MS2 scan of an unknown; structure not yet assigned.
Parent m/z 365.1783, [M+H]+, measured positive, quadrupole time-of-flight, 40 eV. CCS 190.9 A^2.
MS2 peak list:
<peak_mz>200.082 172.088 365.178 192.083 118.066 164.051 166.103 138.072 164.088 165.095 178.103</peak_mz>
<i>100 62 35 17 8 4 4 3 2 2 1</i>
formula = C21H21FN4O
name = 1-(5-fluoro-8-methyl-1,2,3,4-tetrahydroquinolin-1-yl)-2-(4-methyl-5-phenyl-4H-1,2,4-triazol-3-yl)ethan-1-one
smiles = Cc1ccc(F)c2c1N(C(=O)Cc1nnc(-c3ccccc3)n1C)CCC2
